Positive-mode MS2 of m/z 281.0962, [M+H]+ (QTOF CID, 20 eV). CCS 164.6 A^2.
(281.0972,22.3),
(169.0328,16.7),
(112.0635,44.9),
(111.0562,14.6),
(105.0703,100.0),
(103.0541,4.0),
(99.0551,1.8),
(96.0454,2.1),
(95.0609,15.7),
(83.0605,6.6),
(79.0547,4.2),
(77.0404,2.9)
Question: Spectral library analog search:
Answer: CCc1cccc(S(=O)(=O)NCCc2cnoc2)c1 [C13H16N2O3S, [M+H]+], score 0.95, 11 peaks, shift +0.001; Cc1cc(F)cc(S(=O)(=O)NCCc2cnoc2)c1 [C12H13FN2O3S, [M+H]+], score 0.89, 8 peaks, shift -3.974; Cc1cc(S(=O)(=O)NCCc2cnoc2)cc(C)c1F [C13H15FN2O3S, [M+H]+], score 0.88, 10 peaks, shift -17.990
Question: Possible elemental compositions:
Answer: C21H12O (+0.4 ppm), C13H16N2O3S (+2.7 ppm), C10H15ClF2N4O (-4.7 ppm), C10H20N2O3S2 (-9.3 ppm); 34 CHNOPSFCl formulas within 10 ppm
Question: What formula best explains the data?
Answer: C13H16N2O3S
Question: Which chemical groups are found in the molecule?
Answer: sulfonamide, benzene ring
Question: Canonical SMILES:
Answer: CCc1ccccc1S(=O)(=O)NCCc1cnoc1
